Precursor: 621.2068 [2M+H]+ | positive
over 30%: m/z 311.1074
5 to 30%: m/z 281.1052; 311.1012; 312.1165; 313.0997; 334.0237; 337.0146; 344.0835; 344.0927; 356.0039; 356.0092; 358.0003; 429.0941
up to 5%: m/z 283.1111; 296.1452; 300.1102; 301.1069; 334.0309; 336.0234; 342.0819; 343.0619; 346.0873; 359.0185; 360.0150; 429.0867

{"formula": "C14H18N2O4S", "fragments": "283.1111 C13H19N2O3S+", "rdbe": "7", "smiles": "COc1ccc(S(N)(=O)=O)cc1NC(=O)CC1C=CCC1", "instrument": "Bruker timsTOF Pro 2", "collision_energy": "20 eV", "ccs": "236.9"}
